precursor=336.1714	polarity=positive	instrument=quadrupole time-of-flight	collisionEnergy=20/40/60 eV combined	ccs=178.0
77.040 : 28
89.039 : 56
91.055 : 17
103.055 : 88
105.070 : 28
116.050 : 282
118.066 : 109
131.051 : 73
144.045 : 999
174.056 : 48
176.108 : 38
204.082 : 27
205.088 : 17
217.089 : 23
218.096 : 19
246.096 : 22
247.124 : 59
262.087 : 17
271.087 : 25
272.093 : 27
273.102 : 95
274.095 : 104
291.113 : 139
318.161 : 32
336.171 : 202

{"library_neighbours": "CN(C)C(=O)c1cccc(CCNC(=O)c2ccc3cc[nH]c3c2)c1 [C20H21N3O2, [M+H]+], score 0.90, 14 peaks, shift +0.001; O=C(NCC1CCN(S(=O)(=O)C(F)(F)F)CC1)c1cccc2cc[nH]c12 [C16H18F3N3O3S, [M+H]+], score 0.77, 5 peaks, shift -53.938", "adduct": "[M+H]+", "neutral_mass": "335.1634", "candidate_formulas": "C14H26ClF4NO (+0.7 ppm), C9H24ClF2N7O2 (-2.0 ppm), C20H21N3O2 (+2.2 ppm), C15H19F2N7 (-8.6 ppm), C14H26ClN3O4 (+8.8 ppm); 37 CHNOPSFCl formulas within 10 ppm", "formula": "C20H21N3O2", "neutral_losses": "C2H7N (dimethylamine or ethylamine) to 291.113", "rdbe": "12", "smiles": "CN(C)C(=O)c1cccc(CCNC(=O)c2cc3ccccn3c2)c1", "name": "N-{2-[3-(dimethylcarbamoyl)phenyl]ethyl}indolizine-2-carboxamide"}
